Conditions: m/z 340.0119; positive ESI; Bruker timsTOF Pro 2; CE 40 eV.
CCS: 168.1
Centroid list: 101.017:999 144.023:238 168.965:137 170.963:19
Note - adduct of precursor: [M+H]+
Mass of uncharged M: 339.0041
Q: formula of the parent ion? C13H15BrN3OS+
List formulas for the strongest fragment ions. 144.023 C4H6N3OS+; 101.017 C3H5N2S+
What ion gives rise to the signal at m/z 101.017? C3H5N2S+
Loss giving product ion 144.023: C9H9Br
Empirical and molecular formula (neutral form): C13H14BrN3OS
Total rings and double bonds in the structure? 8
List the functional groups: amide, benzene ring, aryl bromide
Top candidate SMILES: Cc1nnsc1C(=O)NC(C)(C)c1ccccc1Br
